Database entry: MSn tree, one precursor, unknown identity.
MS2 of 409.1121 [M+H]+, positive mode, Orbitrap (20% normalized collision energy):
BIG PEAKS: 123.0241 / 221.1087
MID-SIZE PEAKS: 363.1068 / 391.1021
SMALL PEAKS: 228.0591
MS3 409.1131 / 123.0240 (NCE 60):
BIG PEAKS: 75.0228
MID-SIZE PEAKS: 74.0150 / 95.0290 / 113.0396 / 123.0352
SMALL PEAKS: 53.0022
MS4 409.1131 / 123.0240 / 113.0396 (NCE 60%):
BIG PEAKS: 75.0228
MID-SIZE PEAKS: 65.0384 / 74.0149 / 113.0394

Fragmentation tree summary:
C20H20ClF2N2O3+, minus C13H16ClFN2O2 gives C7H4FO+
1. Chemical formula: C20H19ClF2N2O3
2. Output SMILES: O=C(c1ccc(F)cc1)N1CCCN(C(=O)C(O)c2ccc(Cl)cc2F)CC1
